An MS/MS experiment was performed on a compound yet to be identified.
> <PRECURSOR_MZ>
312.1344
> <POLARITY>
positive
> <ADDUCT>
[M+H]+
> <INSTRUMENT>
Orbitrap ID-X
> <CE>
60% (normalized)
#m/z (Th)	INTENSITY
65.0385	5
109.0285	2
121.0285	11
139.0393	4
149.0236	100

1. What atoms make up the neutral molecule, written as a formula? C17H17N3O3
2. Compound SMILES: O=C(c1ccc2c(c1)OCO2)N1CCC(Nc2cccnc2)C1
